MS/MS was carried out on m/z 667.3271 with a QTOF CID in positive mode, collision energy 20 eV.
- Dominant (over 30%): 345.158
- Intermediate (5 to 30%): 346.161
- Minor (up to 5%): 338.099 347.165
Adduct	[2M+Na]+
Formula	C20H22N2O2
Fragments	345.158 C20H22N2NaO2+
